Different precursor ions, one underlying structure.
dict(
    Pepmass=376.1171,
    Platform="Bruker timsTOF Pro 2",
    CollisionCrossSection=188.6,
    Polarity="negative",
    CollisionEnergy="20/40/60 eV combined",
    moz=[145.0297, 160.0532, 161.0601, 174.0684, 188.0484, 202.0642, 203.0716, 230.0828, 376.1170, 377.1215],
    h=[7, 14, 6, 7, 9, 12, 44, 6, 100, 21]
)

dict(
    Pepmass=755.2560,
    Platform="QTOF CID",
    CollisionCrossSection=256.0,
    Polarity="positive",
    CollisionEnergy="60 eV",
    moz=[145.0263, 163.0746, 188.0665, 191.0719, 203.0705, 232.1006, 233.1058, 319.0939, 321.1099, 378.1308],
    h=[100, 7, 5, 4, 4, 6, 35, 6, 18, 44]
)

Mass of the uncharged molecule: 377.1244 from 376.1171 as [M-H]-, 377.1244 from 755.2560 as [2M+H]+.
1. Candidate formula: C20H18F3NO3
2. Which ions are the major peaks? from the [M-H]- precursor, 230.0828 C13H12NO3-; 203.0716 C12H11O3-; 174.0684 C11H10O2-; 160.0532 C10H8O2-; 145.0297 C9H5O2-
3. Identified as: 6-ethyl-7-hydroxy-4-({methyl[(3,4,5-trifluorophenyl)methyl]amino}methyl)-2H-chromen-2-one
4. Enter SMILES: CCc1cc2c(CN(C)Cc3cc(F)c(F)c(F)c3)cc(=O)oc2cc1O
